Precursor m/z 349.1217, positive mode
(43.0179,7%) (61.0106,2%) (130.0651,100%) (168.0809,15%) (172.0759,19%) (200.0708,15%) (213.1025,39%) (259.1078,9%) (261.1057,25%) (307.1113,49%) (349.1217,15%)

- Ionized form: [M+H]+
- Empirical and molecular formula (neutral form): C17H20N2O4S
- What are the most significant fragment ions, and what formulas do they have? 307.1113 C15H19N2O3S+; 261.1057 C14H17N2OS+; 213.1025 C13H13N2O+; 172.0759 C11H10NO+; 130.0651 C9H8N+
- Hallmark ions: 130.0651 = indolylmethyl (quinolinium)
- Deduced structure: CSCCC(NC(=O)Cn1cc(C(C)=O)c2ccccc21)C(=O)O
- Library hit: EiM08-11071
- Which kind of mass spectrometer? Orbitrap ID-X
- CE: merged NCE 15/20/60
